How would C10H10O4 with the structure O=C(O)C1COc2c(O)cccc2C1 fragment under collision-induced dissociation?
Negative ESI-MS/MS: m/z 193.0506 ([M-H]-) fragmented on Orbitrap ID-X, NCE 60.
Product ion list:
- intense (> 30 %): 134.0377 [C8H6O2-], 108.0219 [C6H4O2-], 149.0611 [C9H9O2-]
- moderate (5–30 %): 133.0299 [C8H5O2-], 122.0376 [C7H6O2-], 106.0427 [C7H6O-], 93.0347 [C6H5O-]
- faint (≤ 5 %): 121.0662 [C8H9O-]
